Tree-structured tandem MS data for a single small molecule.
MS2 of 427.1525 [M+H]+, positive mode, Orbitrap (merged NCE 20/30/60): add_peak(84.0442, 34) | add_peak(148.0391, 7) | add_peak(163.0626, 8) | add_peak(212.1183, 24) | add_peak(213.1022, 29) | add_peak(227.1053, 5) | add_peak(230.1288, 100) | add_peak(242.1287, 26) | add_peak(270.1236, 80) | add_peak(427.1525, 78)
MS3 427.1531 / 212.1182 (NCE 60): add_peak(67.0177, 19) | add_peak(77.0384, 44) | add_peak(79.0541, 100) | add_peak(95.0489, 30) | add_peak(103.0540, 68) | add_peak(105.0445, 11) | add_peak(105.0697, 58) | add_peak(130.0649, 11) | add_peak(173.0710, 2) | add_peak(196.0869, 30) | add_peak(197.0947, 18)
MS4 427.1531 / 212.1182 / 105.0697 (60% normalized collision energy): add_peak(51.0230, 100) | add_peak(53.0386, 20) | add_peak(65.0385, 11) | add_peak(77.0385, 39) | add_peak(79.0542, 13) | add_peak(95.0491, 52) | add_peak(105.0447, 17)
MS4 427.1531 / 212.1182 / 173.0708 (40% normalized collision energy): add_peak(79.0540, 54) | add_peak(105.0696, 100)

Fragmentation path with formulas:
C22H24ClN4O3+, minus C9H10ClNO3 gives C13H14N3+, minus C5H5N3 gives C8H9+
1. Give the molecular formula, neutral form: C22H23ClN4O3
2. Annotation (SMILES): COc1ccc(NC(=O)Cn2c(Nc3cc(C)cc(C)c3)nc(C)cc2=O)cc1Cl
